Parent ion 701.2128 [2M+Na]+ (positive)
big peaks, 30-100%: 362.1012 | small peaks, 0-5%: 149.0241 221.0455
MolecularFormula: C19H17NO5. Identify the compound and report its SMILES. CC(OC(=O)c1ccc2c(c1)OCO2)C(=O)N1CCc2ccccc21. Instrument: Bruker timsTOF Pro 2. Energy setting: 40 eV. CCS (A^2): 252.1.
